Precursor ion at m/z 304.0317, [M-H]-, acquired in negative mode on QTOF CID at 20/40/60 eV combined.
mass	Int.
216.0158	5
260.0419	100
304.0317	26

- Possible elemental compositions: C11H15NO5S2 (-0.6 ppm), C10H15Cl2F2NO3 (-2.4 ppm), C12H11N5OS2 (-5.0 ppm), C9H14F3NO3S2 (+7.4 ppm); 58 CHNOPSFCl formulas within 10 ppm
- Empirical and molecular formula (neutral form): C11H15NO5S2
- Which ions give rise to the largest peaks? 260.0419 C10H14NO3S2-; 216.0158 C8H10NO2S2-
- Candidate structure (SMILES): Cc1cc(C)c(S(=O)(=O)N2CCOC(C(=O)O)C2)s1
